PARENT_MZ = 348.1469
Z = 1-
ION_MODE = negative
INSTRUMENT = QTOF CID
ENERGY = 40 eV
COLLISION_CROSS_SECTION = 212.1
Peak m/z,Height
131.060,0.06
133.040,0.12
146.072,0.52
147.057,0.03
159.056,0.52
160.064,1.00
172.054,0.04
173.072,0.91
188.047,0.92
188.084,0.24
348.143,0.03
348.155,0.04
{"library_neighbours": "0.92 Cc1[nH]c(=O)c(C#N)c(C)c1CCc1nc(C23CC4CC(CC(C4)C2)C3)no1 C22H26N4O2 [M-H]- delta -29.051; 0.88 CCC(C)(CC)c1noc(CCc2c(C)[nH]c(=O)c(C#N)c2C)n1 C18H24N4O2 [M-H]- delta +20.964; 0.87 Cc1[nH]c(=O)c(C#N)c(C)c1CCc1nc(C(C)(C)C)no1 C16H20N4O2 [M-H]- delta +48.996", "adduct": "[M-H]-", "neutral_mass": "349.1539", "formula": "C19H19N5O2", "fragments": "188.084 C10H10N3O-; 173.072 C10H9N2O-; 172.054 C9H6N3O-; 159.056 C9H7N2O-; 147.057 C8H7N2O-; 146.072 C8H8N3-; 133.040 C7H5N2O-; 131.060 C8H7N2-", "groups": "nitrile; pyridine", "smiles": "c1(-c2ccc(C)c(C)n2)noc(CCc2c(C)[nH]c(=O)c(C#N)c2C)n1"}
